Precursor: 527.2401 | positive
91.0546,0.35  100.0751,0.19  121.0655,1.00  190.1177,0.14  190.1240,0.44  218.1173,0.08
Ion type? [2M+H]+. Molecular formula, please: C14H17NO4. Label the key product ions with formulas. 218.1173 C13H16NO2+, 190.1240 C12H16NO+, 121.0655 C8H9O+, 100.0751 C5H10NO+, 91.0546 C7H7+. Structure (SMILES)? Cc1cccc(OCC(=O)N2CCCC2C(=O)O)c1. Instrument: Bruker timsTOF Pro 2. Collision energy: 60 eV. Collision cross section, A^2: 219.9.
